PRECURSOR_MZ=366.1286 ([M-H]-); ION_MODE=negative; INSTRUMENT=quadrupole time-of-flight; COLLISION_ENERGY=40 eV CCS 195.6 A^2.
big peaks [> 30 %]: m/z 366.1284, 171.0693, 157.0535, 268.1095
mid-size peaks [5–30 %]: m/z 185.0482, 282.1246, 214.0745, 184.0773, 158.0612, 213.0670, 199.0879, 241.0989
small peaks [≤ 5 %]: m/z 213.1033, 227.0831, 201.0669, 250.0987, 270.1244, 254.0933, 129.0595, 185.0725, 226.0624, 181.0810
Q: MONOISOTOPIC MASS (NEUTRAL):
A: 367.1354
Q: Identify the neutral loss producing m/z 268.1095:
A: C5H6S
Q: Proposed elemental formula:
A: C20H21N3O2S
Q: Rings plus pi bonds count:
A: 12
Q: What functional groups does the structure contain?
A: amide; phenol; tertiary amine; benzene ring; pyridine; piperazine; thiophene
Q: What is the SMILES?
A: N1(Cc2cccs2)CCN(C(=O)c2cnc3c(C)cccc3c2O)CC1
Q: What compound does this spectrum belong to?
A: 8-methyl-3-{4-[(thiophen-2-yl)methyl]piperazine-1-carbonyl}quinolin-4-ol
